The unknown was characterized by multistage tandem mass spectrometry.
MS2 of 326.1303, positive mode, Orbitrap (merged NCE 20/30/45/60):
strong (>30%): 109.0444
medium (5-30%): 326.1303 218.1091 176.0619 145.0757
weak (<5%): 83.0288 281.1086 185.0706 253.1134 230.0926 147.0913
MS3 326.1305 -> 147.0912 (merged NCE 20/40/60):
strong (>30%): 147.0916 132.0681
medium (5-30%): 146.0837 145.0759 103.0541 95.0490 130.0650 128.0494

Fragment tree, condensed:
C18H17FN3O2+ -(C9H6FNO2)-> C9H11N2+
1. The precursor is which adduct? [M+H]+
2. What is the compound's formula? C18H16FN3O2
3. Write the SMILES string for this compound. c1(C)cc2cc(NC(=O)C(=O)NCc3ccc(F)cc3)ccc2[nH]1
